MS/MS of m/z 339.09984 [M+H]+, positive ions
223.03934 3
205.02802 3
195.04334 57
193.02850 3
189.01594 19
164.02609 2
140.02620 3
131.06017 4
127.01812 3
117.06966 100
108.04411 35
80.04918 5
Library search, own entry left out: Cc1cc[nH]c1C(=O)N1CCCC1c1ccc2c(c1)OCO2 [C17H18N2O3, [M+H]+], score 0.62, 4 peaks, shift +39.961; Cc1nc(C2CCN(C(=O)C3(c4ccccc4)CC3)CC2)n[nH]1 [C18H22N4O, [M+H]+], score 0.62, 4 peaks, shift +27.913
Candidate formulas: C18H15ClN4O (-2.6 ppm), C12H20Cl2F4N2 (-4.2 ppm), C10H21F2O8P (-4.9 ppm); 49 CHNOPSFCl formulas within 5 ppm
MolecularFormula: C18H15ClN4O
Structure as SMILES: O=C(Nc1ccn(-c2ncccc2Cl)n1)C1CCc2ccccc21
Instrument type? Orbitrap ID-X
Which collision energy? NCE 45
